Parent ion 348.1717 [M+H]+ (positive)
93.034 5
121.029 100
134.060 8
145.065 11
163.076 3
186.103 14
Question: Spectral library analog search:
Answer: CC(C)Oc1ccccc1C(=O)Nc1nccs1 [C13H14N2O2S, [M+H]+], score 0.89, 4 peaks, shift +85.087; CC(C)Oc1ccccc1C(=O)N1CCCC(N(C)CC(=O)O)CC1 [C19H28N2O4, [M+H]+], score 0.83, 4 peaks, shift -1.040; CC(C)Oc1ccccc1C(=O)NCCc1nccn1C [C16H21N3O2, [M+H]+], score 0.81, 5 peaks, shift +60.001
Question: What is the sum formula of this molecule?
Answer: C21H21N3O2
Question: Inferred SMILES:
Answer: c1(-c2ccccc2)ccc(N(C)C(=O)c2ccccc2OC(C)C)nn1
Question: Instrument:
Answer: Bruker timsTOF Pro 2
Question: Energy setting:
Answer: 40 eV
Question: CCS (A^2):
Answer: 186.2
